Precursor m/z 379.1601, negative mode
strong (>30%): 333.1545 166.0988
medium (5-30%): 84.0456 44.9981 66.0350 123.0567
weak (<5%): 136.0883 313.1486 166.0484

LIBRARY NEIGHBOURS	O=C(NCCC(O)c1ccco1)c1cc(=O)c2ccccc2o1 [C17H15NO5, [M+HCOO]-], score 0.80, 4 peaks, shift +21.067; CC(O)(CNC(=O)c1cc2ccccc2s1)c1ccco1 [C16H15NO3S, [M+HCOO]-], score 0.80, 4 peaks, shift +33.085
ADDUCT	[M+HCOO]-
FORMULA	C14H21F3N4O2
SMILES	CC(C)C(NC(=O)N1CCOC(c2ccnn2C)C1)C(F)(F)F
INSTRUMENT	Orbitrap ID-X
COLLISION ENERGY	NCE 20%
